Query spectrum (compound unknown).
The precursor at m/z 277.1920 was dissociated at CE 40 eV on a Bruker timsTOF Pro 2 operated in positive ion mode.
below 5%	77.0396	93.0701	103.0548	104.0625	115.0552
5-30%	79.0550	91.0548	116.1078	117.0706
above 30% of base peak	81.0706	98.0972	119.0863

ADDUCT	[M+H]+
FORMULA	C16H24N2O2
SMILES	Cc1ccccc1C(C)NC(=O)NC1CCCCC1O
NAME	3-(2-hydroxycyclohexyl)-1-[1-(2-methylphenyl)ethyl]urea
